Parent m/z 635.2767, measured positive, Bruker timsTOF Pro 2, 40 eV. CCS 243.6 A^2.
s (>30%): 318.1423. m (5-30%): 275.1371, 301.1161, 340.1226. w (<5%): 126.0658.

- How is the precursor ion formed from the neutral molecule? [2M+H]+
- Which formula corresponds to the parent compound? C14H18F3N3O2
- Annotated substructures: amide, trifluoromethyl
- Chemical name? 4-{2-[4-(trifluoromethyl)cyclohexyl]acetamido}-1H-pyrrole-2-carboxamide
- Annotated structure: NC(=O)c1cc(NC(=O)CC2CCC(C(F)(F)F)CC2)c[nH]1
